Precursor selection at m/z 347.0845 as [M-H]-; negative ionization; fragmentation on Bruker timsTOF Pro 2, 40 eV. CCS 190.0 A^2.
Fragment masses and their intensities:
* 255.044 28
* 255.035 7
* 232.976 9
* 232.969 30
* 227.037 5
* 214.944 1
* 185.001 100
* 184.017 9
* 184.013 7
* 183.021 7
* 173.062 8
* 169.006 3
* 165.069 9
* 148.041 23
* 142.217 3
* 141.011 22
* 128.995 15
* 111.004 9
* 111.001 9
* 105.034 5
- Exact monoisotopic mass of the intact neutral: 348.0911
- What's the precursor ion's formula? C14H20ClN2O4S-
- Peak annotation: 232.969 C8H6ClO4S-; 141.011 C7H6ClO-; 111.001 C6H4Cl-
- Formula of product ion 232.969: C8H6ClO4S-
- Which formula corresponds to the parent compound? C14H21ClN2O4S
- Canonical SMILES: CCC(CC)(CN)NS(=O)(=O)c1ccc(C(=O)OC)c(Cl)c1
- Which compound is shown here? methyl 4-{[3-(aminomethyl)pentan-3-yl]sulfamoyl}-2-chlorobenzoate
